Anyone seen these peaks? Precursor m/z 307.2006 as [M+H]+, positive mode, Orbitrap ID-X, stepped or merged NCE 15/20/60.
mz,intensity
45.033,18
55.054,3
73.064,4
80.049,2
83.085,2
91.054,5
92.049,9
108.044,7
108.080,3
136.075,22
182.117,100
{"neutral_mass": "306.1943", "precursor_ion": "C17H27N2O3+", "fragments": "182.117 C10H16NO2+; 136.075 C8H10NO+; 108.044 C6H6NO+; 92.049 C6H6N+; 45.033 C2H5O+", "formula": "C17H26N2O3", "rdbe": "6", "groups": "urea, benzene ring", "smiles": "CCOCCOc1ccccc1NC(=O)NC1CCCCC1"}
